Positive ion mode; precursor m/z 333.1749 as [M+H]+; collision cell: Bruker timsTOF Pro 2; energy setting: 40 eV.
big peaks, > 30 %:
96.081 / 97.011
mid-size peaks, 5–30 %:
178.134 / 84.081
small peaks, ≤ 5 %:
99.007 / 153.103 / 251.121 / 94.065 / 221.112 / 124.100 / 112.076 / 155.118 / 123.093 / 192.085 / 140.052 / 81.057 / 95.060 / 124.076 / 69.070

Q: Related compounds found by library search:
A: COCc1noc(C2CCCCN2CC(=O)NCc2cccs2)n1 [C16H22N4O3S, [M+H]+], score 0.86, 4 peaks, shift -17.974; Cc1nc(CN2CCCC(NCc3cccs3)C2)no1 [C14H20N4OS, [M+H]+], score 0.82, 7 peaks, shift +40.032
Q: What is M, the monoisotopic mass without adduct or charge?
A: 332.1671
Q: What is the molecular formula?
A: C17H24N4OS
Q: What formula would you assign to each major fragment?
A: 178.134 C10H16N3+, 153.103 C8H13N2O+, 97.011 C5H5S+, 96.081 C6H10N+, 84.081 C5H10N+
Q: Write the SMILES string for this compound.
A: C(C(=O)N(C)Cc1cccs1)N1CCCC1Cn1cc(C)cn1
